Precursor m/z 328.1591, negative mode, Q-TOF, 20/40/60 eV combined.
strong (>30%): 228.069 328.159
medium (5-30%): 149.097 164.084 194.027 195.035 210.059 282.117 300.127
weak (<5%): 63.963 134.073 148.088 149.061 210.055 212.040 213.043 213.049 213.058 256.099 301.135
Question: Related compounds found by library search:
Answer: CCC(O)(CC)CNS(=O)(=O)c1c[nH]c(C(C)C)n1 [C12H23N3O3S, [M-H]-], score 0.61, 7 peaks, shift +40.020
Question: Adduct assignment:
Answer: [M-H]-
Question: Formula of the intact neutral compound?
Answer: C16H27NO4S
Question: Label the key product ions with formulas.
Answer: 300.127 C14H22NO4S-; 228.069 C10H14NO3S-; 149.097 C10H13O-
Question: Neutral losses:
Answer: C2H4 (ethylene) to 300.127
Question: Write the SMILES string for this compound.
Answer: CCOc1cc(C)c(C(C)C)cc1S(=O)(=O)NC(CC)CO
